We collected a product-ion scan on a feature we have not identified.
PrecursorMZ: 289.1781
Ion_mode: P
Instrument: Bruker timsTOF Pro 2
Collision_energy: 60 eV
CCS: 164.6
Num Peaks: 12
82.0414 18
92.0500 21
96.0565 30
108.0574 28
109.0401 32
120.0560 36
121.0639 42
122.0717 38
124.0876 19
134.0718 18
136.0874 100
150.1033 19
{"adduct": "[M+H]+", "neutral_mass": "288.1699", "precursor_ion": "C14H21N6O+", "fragments": "150.1033 C8H12N3+; 136.0874 C7H10N3+; 124.0876 C6H10N3+; 122.0717 C6H8N3+; 120.0560 C6H6N3+; 109.0401 C5H5N2O+; 108.0574 C5H6N3+; 96.0565 C4H6N3+", "formula": "C14H20N6O", "rdbe": "8", "groups": "methoxy; aniline nitrogen; piperidine; pyrimidine", "smiles": "CCn1cnnc1C1CCCN(c2nccc(OC)n2)C1", "name": "2-[3-(4-ethyl-4H-1,2,4-triazol-3-yl)piperidin-1-yl]-4-methoxypyrimidine"}
